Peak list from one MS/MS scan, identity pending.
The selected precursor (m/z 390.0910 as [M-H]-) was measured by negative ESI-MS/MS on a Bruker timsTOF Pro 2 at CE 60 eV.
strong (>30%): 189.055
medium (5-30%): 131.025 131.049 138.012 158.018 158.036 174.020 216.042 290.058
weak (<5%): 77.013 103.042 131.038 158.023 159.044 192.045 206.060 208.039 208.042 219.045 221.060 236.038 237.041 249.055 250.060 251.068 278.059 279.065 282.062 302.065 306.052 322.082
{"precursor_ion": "C18H14F2N3O5-", "fragments": "216.042 C10H6N3O3-, 158.036 C8H4N3O-, 131.025 C7H3N2O-", "formula": "C18H15F2N3O5", "rdbe": "12", "groups": "ester, amide, methoxy, benzene ring, pyrazole", "smiles": "FC(F)Oc1ccc(C(=O)Nc2ccc3[nH]nc(C(=O)OC)c3c2)cc1OC"}
